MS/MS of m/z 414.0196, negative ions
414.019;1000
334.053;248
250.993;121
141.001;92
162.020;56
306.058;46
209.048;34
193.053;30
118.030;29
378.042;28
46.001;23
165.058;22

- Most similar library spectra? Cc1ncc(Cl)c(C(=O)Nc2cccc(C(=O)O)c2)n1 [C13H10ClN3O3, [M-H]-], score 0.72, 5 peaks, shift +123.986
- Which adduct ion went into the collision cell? [M-H]-
- What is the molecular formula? C20H14ClNO5S
- Identify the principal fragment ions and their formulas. 334.053 C19H12NO3S-; 306.058 C18H12NO2S-; 250.993 C12H8ClO2S-; 162.020 C8H4NO3-; 141.001 C6H5O2S-
- What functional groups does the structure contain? carboxylic acid, amide, sulfone, benzene ring, aryl chloride
- Identify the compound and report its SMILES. O=C(Nc1ccccc1C(=O)O)c1cc(S(=O)(=O)c2ccccc2)ccc1Cl
- Which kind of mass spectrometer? Orbitrap ID-X
- Energy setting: NCE 20/30/60 merged
